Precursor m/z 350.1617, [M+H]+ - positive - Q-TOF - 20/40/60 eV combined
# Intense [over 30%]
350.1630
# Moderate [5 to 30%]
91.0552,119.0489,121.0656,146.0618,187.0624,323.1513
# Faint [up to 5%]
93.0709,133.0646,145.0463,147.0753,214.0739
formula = C19H19N5O2
smiles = COc1ccccc1CN(C(=O)c1ccnc(-n2cncn2)c1)C1CC1
